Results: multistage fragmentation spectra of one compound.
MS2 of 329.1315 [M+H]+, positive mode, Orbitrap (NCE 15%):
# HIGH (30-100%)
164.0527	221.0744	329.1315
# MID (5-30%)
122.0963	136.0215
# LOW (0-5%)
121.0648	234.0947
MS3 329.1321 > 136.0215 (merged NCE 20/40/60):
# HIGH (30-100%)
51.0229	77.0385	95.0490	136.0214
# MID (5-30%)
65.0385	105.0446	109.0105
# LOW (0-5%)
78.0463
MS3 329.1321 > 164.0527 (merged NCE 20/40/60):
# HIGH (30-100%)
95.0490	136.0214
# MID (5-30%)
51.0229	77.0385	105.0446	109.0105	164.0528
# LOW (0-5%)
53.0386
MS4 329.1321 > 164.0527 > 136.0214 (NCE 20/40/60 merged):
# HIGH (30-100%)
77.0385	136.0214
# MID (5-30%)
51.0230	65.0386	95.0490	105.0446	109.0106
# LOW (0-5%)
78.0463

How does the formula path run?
C18H21N2O2S+ -(C11H15NO2)-> C7H6NS+
C18H21N2O2S+ -(C9H11NO2)-> C9H10NS+ -(C2H4)-> C7H6NS+
- Write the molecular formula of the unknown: C18H20N2O2S
- 2D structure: c1cc(C)ccc1OCC(=O)NC(=S)N(CC)c1ccccc1
- Library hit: N-[ethyl(phenyl)carbamothioyl]-2-(4-methylphenoxy)acetamide
